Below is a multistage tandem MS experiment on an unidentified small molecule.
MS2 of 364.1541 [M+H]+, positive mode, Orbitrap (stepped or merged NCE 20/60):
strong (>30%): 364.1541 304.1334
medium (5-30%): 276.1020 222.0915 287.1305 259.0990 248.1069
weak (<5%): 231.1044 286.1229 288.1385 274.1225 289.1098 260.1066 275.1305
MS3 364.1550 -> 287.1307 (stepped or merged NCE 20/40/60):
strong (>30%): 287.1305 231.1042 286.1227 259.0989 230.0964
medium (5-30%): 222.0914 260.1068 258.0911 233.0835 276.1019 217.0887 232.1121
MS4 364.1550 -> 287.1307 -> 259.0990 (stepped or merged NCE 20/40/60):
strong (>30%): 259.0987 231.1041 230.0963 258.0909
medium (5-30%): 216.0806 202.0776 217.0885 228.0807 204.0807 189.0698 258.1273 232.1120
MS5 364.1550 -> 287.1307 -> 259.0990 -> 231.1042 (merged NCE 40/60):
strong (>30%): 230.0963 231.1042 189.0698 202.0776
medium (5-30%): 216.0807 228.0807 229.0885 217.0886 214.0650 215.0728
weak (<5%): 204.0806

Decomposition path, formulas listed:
C22H22NO4+ -(C2H5O3)-> C20H17NO+ -(C2H4)-> C18H13NO+ -(CO)-> C17H13N+
So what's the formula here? C22H21NO4. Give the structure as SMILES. COC(=O)C(O)c1c(C)nc2ccccc2c1-c1ccc2c(c1)CCCO2.
